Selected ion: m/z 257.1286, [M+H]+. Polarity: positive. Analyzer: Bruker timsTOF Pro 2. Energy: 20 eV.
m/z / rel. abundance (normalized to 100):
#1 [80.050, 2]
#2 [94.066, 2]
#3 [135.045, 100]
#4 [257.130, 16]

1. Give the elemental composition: C15H16N2O2
2. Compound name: [(1,3-dioxaindan-5-yl)methyl][1-(pyridin-4-yl)ethyl]amine
3. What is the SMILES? O1COc2cc(CNC(C)c3ccncc3)ccc21
